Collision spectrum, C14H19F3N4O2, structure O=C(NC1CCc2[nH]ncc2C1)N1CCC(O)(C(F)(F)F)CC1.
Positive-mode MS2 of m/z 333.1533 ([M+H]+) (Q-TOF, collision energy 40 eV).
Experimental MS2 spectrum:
115.036	126	C3H6F3O+
121.077	999
132.063	289	C6H8F2N+
135.043	192	C6H6F3+
152.069	497	C6H9F3N+
164.083	497
170.080	583	C6H11F3NO+
196.059	849	C7H9F3NO2+
